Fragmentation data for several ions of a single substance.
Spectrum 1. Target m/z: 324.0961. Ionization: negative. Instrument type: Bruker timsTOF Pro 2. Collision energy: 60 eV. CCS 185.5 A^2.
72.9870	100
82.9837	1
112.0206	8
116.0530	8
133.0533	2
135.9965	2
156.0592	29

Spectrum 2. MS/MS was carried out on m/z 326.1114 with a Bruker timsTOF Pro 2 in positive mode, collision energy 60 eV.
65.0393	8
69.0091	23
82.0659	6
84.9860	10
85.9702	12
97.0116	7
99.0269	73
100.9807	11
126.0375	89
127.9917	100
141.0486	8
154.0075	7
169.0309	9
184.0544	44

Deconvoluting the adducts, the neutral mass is 325.1034 from 324.0961 as [M-H]-; 325.1041 from 326.1114 as [M+H]+.
Q: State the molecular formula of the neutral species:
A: C13H19N5OS2
Q: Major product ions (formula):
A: from the [M+H]+ precursor, 184.0544 C7H10N3OS+; 127.9917 C3H2N3OS+; 126.0375 C6H8NS+; 84.9860 C2HN2S+; 69.0091 C2HN2O+
Q: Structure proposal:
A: CCc1cnc(CNC(=O)Nc2nnc(C(C)(C)C)s2)s1
